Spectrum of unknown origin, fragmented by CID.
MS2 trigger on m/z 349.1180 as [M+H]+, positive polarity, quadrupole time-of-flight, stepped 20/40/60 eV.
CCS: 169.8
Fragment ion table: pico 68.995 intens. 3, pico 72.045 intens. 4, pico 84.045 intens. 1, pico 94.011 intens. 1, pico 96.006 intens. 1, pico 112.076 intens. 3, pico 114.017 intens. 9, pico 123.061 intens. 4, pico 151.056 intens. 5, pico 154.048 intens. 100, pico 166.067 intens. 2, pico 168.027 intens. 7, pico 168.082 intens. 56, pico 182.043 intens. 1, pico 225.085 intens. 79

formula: C15H16F4N2O3
smiles: C(C)(C)(NC(=O)C(F)(F)F)C(=O)N1CCOc2cccc(F)c2C1
